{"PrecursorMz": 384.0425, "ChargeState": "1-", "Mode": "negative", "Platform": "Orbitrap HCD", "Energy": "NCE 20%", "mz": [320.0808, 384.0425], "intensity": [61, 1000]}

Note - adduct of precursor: [M-H]-. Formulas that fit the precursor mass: C16H11F4N3O2S (-2.7 ppm), C11H17FN3O7PS (-2.9 ppm), C15H12N7O2PS (-3.4 ppm); 95 CHNOPSFCl formulas within 5 ppm. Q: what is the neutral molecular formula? C16H11F4N3O2S. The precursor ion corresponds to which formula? C16H10F4N3O2S-. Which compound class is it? Azoles / Pyrazoles. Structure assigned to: Mavacoxib. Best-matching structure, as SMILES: c1(-n2nc(C(F)(F)F)cc2-c2ccc(F)cc2)ccc(S(N)(=O)=O)cc1.
